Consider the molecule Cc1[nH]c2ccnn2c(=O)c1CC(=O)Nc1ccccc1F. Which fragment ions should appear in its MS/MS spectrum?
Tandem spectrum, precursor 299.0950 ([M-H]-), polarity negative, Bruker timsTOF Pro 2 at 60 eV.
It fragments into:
82.040  5, 90.034  36 "C6H4N-", 92.024  3, 104.049  2 "C7H6N-", 106.040  23 "C5H4N3-", 108.020  15, 110.040  100 "C6H5FN-", 118.029  6 "C7H4NO-", 131.037  12, 132.045  13 "C8H6NO-", 132.056  10 "C7H6N3-", 160.051  37 "C8H6N3O-"
CCS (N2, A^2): 167.7
